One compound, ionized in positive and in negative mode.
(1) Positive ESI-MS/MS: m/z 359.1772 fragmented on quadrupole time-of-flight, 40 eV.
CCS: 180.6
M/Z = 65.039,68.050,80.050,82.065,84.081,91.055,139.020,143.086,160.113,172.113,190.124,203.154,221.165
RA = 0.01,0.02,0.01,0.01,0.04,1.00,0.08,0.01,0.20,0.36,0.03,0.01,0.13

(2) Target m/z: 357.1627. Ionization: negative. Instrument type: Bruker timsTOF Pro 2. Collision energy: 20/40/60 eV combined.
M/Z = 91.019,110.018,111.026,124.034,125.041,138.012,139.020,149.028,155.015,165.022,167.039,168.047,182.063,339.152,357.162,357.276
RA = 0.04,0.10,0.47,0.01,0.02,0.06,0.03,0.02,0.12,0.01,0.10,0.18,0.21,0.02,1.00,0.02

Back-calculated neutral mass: 358.1699 from 359.1772 as [M+H]+; 358.1700 from 357.1627 as [M-H]-.
1. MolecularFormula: C20H23FN2O3
2. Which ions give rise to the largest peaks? from the [M-H]- precursor, 182.063 C9H9FNO2-; 168.047 C8H7FNO2-; 167.039 C8H6FNO2-; 111.026 C6H4FO-; 110.018 C6H3FO-
3. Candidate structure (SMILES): CN(CC1(O)CCN(Cc2ccccc2)C1)C(=O)c1cc(F)ccc1O
